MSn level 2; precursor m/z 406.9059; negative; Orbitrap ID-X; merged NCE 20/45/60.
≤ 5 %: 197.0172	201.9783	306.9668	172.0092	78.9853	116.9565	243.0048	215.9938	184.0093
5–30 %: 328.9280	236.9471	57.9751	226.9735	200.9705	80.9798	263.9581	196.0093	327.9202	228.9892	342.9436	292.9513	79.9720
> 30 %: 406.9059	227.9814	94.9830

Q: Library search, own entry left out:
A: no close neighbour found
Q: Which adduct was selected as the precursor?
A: [M-H]-
Q: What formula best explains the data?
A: C12H9ClN2O4S4
Q: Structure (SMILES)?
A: CS(=O)(=O)c1nc2ccc(NS(=O)(=O)c3ccc(Cl)s3)cc2s1
Q: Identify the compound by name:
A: 5-CHLORO-N-(2-METHANESULFONYL-1,3-BENZOTHIAZOL-6-YL)THIOPHENE-2-SULFONAMIDE
